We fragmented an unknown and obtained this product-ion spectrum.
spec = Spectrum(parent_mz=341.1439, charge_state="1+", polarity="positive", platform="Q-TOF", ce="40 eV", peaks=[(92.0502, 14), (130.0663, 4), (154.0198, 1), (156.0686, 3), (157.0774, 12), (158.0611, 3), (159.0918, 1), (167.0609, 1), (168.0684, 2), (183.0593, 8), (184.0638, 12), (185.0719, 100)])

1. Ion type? [M+H]+
2. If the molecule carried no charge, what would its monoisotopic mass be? 340.1358
3. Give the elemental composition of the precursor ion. C18H21N4OS+
4. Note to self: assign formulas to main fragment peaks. 185.0719 C11H9N2O+; 157.0774 C10H9N2+; 92.0502 C6H6N+
5. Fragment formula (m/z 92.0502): C6H6N+
6. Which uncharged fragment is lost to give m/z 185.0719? C7H12N2S
7. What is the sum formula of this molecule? C18H20N4OS
8. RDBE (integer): 11
9. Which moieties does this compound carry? amide; pyridine; thiazole
10. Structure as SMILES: CCC(C)c1csc(NC(=O)c2cccn2Cc2ccncc2)n1
